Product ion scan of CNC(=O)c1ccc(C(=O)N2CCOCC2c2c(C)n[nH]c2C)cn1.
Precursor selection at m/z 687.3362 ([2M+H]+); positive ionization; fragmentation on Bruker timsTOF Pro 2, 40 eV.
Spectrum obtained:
163.051 4 C8H7N2O2+
206.092 2 C10H12N3O2+
248.104 4 C12H14N3O3+
344.173 100 C17H22N5O3+
